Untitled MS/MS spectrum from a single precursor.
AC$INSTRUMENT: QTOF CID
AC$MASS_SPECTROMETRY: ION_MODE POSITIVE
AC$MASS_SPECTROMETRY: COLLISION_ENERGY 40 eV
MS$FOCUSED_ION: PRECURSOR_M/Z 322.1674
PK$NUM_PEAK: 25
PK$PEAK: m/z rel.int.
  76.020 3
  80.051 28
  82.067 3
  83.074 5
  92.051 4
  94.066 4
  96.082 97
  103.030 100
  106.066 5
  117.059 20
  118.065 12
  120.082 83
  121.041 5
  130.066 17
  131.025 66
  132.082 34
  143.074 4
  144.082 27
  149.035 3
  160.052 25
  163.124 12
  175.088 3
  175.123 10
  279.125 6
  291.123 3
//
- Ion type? [M+H]+
- Monoisotopic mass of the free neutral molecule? 321.1590
- Give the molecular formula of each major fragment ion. 160.052 C8H6N3O+; 144.082 C10H10N+; 132.082 C9H10N+; 131.025 C7H3N2O+; 120.082 C8H10N+; 103.030 C6H3N2+; 96.082 C6H10N+; 80.051 C5H6N+
- Fragment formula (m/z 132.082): C9H10N+
- Formula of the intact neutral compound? C18H19N5O
- Compound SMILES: CN1CCC(CNC(=O)c2ccc(C#N)cn2)C1c1cccnc1
- Structure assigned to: 5-cyano-N-{[(2R,3S)-1-methyl-2-(pyridin-3-yl)pyrrolidin-3-yl]methyl}pyridine-2-carboxamide
